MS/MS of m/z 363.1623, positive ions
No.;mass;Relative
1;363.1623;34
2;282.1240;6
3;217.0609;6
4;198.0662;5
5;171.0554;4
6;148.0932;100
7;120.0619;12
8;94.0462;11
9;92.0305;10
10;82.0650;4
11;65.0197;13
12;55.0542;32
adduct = [M+H]+
candidate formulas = C12H22N6O7 (+0.1 ppm), C18H20F2N4O2 (-1.1 ppm), C19H24FN2O2P (-2.5 ppm), C20H24ClFN2O (-3.0 ppm), C14H29Cl2FN2O3 (+3.0 ppm); 42 CHNOPSFCl formulas within 5 ppm
formula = C18H20F2N4O2
smiles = O=C(NC1CCN(CC(F)F)CC1)c1cnc(Oc2ccccc2)cn1
instrument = Orbitrap ID-X, MSn scans merged into one pseudo-MS2
collision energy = stepped or merged NCE 20/30/40/60
